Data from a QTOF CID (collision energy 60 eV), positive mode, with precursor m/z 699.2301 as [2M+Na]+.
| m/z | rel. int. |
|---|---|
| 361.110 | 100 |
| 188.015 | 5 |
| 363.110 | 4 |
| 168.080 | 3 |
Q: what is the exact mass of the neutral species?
338.1201
Deduce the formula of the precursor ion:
C36H36N8NaO2S2+
Fragment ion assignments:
361.110 C18H18N4NaOS+
Assign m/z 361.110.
C18H18N4NaOS+
Determine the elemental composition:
C18H18N4OS
What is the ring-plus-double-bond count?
12
Which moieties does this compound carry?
amide, benzene ring, thiophene
What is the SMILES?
CC1c2ccccc2CCN1C(=O)c1cn(Cc2cccs2)nn1
